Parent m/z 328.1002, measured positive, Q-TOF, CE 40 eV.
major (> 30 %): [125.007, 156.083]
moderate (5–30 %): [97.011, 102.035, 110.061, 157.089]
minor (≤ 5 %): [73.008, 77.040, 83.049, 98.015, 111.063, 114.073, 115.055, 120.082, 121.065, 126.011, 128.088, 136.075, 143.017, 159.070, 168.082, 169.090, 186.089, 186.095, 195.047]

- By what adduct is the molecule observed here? [M+H]+
- Which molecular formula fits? C15H18FNO4S
- SMILES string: O=C(N1CC(F)C1)C1(S(=O)(=O)c2ccccc2)CCOCC1
- Proposed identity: 1-[4-(benzenesulfonyl)oxane-4-carbonyl]-3-fluoroazetidine
